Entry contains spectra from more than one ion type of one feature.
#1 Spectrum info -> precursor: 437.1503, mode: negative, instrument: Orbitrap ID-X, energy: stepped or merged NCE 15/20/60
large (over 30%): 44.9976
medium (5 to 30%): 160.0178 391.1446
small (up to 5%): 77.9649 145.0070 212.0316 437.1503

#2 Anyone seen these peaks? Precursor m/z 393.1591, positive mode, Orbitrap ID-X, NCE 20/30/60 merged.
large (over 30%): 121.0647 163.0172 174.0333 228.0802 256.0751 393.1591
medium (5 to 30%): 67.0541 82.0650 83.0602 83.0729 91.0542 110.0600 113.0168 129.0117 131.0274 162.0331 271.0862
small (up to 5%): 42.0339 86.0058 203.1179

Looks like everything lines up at 392.1521 from 437.1503 as [M+HCOO]-; 392.1518 from 393.1591 as [M+H]+ neutral.
FORMULA	C18H24N4O4S
FRAGMENTS	from the [M+HCOO]- precursor, 391.1446 C18H23N4O4S-
SMILES	COc1cccc(CNC(=O)C2CCN(S(=O)(=O)c3cn(C)cn3)CC2)c1
NAME	N-[(3-METHOXYPHENYL)METHYL]-1-[(1-METHYL-1H-IMIDAZOL-4-YL)SULFONYL]PIPERIDINE-4-CARBOXAMIDE
